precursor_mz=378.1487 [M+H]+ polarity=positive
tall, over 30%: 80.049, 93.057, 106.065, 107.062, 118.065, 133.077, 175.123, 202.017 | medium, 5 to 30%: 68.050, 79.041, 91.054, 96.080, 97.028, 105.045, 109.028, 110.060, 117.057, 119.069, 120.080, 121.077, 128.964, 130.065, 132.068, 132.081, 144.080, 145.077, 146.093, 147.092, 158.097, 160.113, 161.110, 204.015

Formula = C18H23N3O4S
Smiles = CNS(=O)(=O)c1cc(C(=O)N2CCCCCC2c2ccncc2)c(C)o1
Instrument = Bruker timsTOF Pro 2
Collision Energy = 60 eV
Ccs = 188.3
